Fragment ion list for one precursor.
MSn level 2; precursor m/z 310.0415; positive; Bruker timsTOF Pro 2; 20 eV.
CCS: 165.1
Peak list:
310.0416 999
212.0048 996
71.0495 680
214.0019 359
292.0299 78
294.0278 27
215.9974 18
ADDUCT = [M+H]+
FORMULA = C13H12ClN3O2S
SMILES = O=C(Nc1nsc(-c2ccccc2Cl)n1)C1CCCO1
